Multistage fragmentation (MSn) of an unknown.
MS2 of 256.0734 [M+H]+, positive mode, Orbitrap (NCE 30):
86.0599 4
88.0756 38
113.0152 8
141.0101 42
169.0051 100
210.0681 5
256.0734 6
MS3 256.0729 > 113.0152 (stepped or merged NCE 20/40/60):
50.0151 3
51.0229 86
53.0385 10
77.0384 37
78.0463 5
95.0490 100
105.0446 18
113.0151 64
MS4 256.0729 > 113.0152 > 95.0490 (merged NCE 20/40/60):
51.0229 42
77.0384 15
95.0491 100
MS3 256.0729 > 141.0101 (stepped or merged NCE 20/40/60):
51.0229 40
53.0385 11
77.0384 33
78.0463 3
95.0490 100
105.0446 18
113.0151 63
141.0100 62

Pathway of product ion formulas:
C12H15ClNO3+ -(C6H9NO3)-> C6H6Cl+
C12H15ClNO3+ -(C5H9NO2)-> C7H6ClO+
Question: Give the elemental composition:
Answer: C12H14ClNO3
Question: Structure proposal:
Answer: O=C(O)C(c1ccc(Cl)cc1)N1CCOCC1
